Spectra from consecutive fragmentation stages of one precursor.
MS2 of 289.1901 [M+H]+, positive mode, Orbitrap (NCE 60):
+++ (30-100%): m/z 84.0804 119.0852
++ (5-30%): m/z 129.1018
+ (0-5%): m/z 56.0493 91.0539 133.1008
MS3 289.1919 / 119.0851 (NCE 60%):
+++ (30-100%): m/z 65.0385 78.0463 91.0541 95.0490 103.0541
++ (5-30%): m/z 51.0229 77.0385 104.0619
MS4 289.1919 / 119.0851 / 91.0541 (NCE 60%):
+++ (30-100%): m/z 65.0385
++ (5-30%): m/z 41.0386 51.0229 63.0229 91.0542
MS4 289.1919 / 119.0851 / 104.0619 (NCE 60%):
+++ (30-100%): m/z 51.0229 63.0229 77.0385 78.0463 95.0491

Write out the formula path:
C17H25N2O2+, minus C8H14N2O2 gives C9H11+, minus C2H4 gives C7H7+
C17H25N2O2+, minus C8H14N2O2 gives C9H11+, minus CH3 gives C8H8+
Which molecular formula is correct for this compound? C17H24N2O2. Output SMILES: Cc1ccc(CCC(=O)NC2CCCCNC2=O)c(C)c1.
